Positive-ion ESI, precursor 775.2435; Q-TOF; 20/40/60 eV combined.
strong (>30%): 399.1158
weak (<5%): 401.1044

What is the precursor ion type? [2M+Na]+. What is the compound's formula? C19H21FN2O3S. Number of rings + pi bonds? 10.
